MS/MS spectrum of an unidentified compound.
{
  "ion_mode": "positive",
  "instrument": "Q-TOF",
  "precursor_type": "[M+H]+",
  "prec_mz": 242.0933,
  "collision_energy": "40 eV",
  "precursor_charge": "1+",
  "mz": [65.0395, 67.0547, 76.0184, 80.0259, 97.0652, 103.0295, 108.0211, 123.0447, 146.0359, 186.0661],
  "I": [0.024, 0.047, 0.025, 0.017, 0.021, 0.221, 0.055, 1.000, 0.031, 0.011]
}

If [M+H]+ is correct, the neutral compound is 242.0933 - 1.0073 = 241.0860 Da.
formula_candidates=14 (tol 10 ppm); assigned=C13H11N3O2; error=+3.7 ppm; rdbe=10
Candidate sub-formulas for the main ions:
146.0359 C7H4N3O+, loss of C6H8O
123.0447 C7H7O2+, loss of C6H5N3
103.0295 C6H3N2+, loss of C7H9NO2
67.0547 C5H7+, loss of C8H5N3O2
Annotation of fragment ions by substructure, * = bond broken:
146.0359 *C(=O)Nc1ccc(C#N)cn1
123.0447 *C(=O)c1ccc(CC)o1
103.0295 *c1ccc(C#N)cn1
Answer: N-(5-cyanopyridin-2-yl)-5-ethylfuran-2-carboxamide; C13H11N3O2; CCc1ccc(C(=O)Nc2ccc(C#N)cn2)o1
